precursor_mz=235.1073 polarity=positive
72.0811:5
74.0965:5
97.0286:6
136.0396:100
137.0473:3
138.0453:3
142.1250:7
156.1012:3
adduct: [M+H-H2O]+
neutral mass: 252.1110
formula: C12H16N2O4
fragments: 136.0396 C7H6NO2+; 97.0286 C5H5O2+; 74.0965 C4H12N+; 72.0811 C4H10N+
smiles: CCCN(CC(=O)O)C(=O)c1ccc(C)[nH]c1=O
instrument: Bruker timsTOF Pro 2
collision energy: 20 eV
ccs: 149.0
